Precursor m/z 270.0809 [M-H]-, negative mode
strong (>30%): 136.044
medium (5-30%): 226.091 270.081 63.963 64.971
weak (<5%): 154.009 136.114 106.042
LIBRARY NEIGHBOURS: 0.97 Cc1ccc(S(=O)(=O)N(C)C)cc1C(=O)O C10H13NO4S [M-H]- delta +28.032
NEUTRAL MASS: 271.0878
FORMULA: C12H17NO4S
NEUTRAL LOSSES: CO2 (carbon dioxide) to 226.091
SMILES: c1c(C(=O)O)ccc(C)c1S(=O)(=O)N(CC)CC
INSTRUMENT: Bruker timsTOF Pro 2
COLLISION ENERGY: 20/40/60 eV combined
CCS: 163.6
